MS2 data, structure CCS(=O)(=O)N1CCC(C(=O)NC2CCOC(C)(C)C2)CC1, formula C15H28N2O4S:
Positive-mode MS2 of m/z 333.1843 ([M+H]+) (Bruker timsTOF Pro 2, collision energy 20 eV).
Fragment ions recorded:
333.185   54;
277.122   4;
259.112   7;
247.112   20;
223.094   3;
221.096   100;
204.069   44;
176.075   18;
113.097   38;
95.086   52;
69.071   4
CCS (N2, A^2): 171.9
